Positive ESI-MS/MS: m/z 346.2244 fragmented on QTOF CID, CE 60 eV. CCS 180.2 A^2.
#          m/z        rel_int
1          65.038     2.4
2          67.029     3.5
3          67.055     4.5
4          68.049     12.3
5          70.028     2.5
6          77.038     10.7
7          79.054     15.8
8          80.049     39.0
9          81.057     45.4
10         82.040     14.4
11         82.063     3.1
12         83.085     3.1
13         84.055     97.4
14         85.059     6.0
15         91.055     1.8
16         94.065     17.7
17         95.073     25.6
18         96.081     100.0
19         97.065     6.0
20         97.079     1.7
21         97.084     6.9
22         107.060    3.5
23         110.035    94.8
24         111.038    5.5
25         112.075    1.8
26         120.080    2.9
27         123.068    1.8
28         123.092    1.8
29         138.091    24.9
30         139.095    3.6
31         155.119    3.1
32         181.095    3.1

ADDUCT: [M+H]+
NEUTRAL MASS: 345.2165
FRAGMENTS: 110.035 C4H4N3O+; 96.081 C6H10N+; 84.055 C3H6N3+; 81.057 C5H7N+; 80.049 C5H6N+
FORMULA: C18H27N5O2
RDBE: 8
SMILES: Cc1noc(C)c1CC(C)NC(=O)Nc1ccnn1C1CCCCC1
